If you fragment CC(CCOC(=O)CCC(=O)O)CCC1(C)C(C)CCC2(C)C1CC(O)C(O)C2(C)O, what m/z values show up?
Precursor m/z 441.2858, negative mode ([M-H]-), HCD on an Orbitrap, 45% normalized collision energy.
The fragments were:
55.019 6
99.008 100
321.242 3
